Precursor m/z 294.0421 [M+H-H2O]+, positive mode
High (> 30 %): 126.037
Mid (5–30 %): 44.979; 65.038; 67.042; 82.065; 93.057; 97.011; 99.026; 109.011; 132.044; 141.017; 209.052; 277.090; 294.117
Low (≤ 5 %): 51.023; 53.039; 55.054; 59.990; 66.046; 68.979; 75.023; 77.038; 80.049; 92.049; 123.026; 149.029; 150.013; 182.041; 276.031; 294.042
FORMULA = C14H14FNO2S2
GROUPS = amide, alcohol, thioether, benzene ring, thiophene, aryl fluoride
SMILES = OC(CNC(=O)CSc1ccc(F)cc1)c1ccsc1
INSTRUMENT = Orbitrap ID-X, MSn scans merged into one pseudo-MS2
COLLISION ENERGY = stepped or merged NCE 20/30/40/60
